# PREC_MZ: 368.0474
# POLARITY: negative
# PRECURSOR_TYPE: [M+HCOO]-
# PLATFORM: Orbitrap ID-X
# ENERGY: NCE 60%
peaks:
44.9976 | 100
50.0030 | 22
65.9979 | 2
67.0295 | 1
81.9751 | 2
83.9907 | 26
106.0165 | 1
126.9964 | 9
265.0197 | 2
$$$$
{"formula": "C14H14ClN3O2S", "smiles": "CNC(=O)c1nc(C(=O)NCCc2ccc(Cl)cc2)cs1", "name": "N4-[2-(4-CHLOROPHENYL)ETHYL]-N2-METHYL-1,3-THIAZOLE-2,4-DICARBOXAMIDE"}
